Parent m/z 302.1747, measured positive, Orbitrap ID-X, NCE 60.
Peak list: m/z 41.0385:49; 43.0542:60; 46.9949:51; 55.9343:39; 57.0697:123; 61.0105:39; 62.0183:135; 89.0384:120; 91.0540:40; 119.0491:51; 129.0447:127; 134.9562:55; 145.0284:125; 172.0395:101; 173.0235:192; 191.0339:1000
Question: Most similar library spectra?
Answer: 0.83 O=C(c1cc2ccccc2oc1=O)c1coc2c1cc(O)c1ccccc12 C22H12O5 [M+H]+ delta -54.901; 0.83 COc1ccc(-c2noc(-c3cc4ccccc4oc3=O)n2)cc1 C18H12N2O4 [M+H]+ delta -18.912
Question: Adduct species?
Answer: [M+H]+
Question: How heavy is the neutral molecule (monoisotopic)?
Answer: 301.1678
Question: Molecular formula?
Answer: C18H23NO3
Question: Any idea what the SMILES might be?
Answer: N(CC(CC)CCCC)C(=O)c1cc2ccccc2c(=O)o1
